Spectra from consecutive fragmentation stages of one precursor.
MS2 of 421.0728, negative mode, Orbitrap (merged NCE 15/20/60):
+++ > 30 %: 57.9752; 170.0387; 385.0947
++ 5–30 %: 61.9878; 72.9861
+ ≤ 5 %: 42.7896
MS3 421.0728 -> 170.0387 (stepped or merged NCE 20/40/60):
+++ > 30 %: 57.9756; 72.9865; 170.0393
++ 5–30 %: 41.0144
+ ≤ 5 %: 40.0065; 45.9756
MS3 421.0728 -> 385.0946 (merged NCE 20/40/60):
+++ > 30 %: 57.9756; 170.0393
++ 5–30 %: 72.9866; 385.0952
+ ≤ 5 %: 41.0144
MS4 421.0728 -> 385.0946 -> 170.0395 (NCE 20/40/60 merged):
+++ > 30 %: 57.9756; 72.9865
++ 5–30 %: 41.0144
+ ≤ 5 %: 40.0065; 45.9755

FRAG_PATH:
C16H17ClF3N4O2S- -(ClH)-> C16H16F3N4O2S- -(C10H8F3NO)-> C6H8N3OS-
Q: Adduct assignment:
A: [M+Cl]-
Q: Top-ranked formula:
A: C16H17F3N4O2S
Q: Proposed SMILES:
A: CC(NC(=O)Nc1nnc(C2CCCO2)s1)c1cccc(C(F)(F)F)c1
Q: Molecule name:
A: 3-[5-(oxolan-2-yl)-1,3,4-thiadiazol-2-yl]-1-{1-[3-(trifluoromethyl)phenyl]ethyl}urea
